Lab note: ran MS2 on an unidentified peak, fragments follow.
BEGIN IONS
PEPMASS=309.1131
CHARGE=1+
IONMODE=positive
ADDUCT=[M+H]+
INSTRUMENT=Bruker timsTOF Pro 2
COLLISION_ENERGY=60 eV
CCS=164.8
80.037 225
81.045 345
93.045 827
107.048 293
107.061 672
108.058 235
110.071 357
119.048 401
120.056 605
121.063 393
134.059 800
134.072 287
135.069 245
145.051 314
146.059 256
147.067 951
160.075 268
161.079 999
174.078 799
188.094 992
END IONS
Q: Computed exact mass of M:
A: 308.1055
Q: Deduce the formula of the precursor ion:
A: C12H17N6O2S+
Q: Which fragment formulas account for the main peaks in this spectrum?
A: 188.094 C9H10N5+, 174.078 C8H8N5+, 147.067 C7H7N4+
Q: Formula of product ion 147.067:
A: C7H7N4+
Q: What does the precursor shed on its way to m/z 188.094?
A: C3H7NO2S
Q: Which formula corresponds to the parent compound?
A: C12H16N6O2S
Q: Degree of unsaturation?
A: 8
Q: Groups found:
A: aniline nitrogen; sulfonamide; piperazine; pyrazole
Q: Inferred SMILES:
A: CS(=O)(=O)N1CCN(c2cncc(-n3cccn3)n2)CC1
